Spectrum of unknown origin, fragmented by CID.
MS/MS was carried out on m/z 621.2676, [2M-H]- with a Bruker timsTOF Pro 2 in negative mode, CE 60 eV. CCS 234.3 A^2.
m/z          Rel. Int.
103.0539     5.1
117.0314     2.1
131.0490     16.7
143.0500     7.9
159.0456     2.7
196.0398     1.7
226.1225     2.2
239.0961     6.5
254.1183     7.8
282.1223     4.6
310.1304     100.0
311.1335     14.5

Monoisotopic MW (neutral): 311.1382. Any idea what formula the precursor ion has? C32H33N10O4-. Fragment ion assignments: 310.1304 C16H16N5O2-, 143.0500 C10H7O-, 131.0490 C9H7O-, 103.0539 C8H7-. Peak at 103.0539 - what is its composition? C8H7-. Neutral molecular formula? C16H17N5O2. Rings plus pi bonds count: 11. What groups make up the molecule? amide; benzene ring; piperidine; furan. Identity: 1-(3-methyl-1-benzofuran-2-carbonyl)-3-(1H-1,2,3,4-tetrazol-5-yl)piperidine. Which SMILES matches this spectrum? Cc1c(C(=O)N2CCCC(c3nnn[nH]3)C2)oc2ccccc12.
